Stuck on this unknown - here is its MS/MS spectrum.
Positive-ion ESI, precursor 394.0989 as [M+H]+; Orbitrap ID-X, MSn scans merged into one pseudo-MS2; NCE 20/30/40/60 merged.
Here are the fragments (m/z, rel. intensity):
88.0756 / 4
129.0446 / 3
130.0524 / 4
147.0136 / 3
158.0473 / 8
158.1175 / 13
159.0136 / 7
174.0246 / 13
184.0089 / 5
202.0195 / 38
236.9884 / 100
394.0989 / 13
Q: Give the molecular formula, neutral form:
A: C18H20ClN3O3S
Q: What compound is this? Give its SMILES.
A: CC1CN(C(=O)Nc2cccnc2-c2ccc(Cl)s2)CC2(CCOC2)O1
